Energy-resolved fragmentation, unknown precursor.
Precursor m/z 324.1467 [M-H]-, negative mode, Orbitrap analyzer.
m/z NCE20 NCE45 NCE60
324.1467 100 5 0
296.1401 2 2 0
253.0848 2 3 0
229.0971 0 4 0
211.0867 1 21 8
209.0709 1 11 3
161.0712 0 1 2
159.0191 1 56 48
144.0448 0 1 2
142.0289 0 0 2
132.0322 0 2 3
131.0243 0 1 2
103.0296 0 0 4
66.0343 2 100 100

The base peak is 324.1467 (C17H18N5O2-) when the collision energy is low and 66.0343 (C4H4N-) when it is high.
FRAGMENTS	66.0343 C4H4N-
FORMULA	C17H19N5O2
SMILES	CC(C)n1nnc2ccc(NC(=O)CCn3cccc3)cc2c1=O
